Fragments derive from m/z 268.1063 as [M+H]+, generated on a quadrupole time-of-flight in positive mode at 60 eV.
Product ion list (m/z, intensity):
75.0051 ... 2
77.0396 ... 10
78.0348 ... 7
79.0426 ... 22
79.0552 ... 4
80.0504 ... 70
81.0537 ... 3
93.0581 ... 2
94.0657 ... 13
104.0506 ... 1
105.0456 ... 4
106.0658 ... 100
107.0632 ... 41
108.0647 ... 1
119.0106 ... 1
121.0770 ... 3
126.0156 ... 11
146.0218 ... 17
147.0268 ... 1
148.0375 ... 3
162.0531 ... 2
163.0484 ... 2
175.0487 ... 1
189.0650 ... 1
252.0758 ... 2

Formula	C13H12F3N3
Smiles	CC(Nc1ccc(C(F)(F)F)cn1)c1ccncc1
Name	N-[1-(pyridin-4-yl)ethyl]-5-(trifluoromethyl)pyridin-2-amine
